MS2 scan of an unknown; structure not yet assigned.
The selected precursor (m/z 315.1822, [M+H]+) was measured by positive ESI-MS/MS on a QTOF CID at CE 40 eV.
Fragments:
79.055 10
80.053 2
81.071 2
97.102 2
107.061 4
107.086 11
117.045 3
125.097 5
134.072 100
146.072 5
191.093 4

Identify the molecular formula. C17H22N4O2
Write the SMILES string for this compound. O=C(CCC1CCCC1)NCC(=O)Nc1ccc2c[nH]nc2c1
Putative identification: 3-cyclopentyl-N-{[(2H-indazol-6-yl)carbamoyl]methyl}propanamide
